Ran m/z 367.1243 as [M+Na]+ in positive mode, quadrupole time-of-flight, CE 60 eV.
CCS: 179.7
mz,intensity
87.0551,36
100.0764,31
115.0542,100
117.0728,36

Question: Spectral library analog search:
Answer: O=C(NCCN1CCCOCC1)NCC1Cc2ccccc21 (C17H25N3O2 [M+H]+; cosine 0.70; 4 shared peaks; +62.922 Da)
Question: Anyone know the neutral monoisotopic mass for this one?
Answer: 344.1348
Question: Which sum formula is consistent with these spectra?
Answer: C16H19F3N2O3
Question: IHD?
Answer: 7
Question: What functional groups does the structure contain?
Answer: urea, benzene ring, aryl fluoride
Question: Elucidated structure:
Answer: O=C(NC1CCC(OC(F)F)C1)N1CCOc2cc(F)ccc2C1
